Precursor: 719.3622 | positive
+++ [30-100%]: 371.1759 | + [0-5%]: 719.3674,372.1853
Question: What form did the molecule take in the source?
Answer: [2M+Na]+
Question: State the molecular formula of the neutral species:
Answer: C19H25FN2O3
Question: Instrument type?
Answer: Bruker timsTOF Pro 2
Question: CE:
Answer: 20 eV
Question: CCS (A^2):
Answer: 265.6
